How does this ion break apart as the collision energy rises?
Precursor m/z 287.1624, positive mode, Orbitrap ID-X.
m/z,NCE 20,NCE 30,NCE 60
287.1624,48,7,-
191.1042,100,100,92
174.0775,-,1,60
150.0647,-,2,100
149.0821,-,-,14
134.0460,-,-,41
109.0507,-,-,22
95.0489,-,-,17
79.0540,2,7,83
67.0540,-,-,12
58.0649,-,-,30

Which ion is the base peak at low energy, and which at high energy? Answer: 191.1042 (C8H11N6+) and 150.0647 (C5H6N6+), respectively.
Adduct: [M+H]+
Fragments: 191.1042 C8H11N6+, 174.0775 C8H8N5+, 150.0647 C5H6N6+, 134.0460 C5H4N5+, 95.0489 C6H7O+, 79.0540 C6H7+, 67.0540 C5H7+, 58.0649 C3H8N+
Formula: C14H18N6O
Class: Nucleoside and nucleotide analogues / Cyclopentyl nucleosides
Name: abacavir
Smiles: OCC1C=CC(n2cnc3c(NC4CC4)nc(N)nc32)C1
